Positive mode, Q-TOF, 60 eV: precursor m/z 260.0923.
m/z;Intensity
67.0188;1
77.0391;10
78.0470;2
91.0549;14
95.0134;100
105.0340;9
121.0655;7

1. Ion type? [M+H]+
2. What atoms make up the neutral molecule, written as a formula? C14H13NO4
3. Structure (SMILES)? COC(=O)C(NC(=O)c1ccoc1)c1ccccc1
4. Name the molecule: methyl 2-[(furan-3-yl)formamido]-2-phenylacetate
